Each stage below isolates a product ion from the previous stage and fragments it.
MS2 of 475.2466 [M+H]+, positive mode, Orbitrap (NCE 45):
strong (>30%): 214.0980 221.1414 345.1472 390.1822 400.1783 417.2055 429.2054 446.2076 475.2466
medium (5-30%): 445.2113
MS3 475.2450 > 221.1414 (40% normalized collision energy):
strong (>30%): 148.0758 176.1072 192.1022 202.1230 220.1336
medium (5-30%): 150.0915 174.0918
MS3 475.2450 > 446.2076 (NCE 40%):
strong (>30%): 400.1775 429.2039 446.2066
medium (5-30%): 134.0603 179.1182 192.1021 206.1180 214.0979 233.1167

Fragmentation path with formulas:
C26H31N6O3+ -(C13H12N5O)-> C13H19NO2+
C26H31N6O3+ -(C2H5)-> C24H26N6O3+
1. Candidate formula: C26H30N6O3
2. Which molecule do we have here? XMD8-92
3. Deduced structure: CCOc1cc(N2CCC(O)CC2)ccc1Nc1ncc2c(n1)N(C)c1ccccc1C(=O)N2C
